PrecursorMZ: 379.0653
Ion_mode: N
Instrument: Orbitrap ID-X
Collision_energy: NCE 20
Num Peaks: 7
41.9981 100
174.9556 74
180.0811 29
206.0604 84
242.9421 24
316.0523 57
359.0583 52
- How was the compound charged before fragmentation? [M-H]-
- Neutral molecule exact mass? 380.0728
- what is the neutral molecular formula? C21H14ClFN2O2
- Which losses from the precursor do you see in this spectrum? FH (hydrogen fluoride) to 359.0583
- Which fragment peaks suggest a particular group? 41.9981 = cyanate
- Compound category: Benzenoids > Fluorenes
- Identify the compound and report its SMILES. O=C(NC(=O)c1c(F)cccc1Cl)NC1c2ccccc2-c2ccccc21
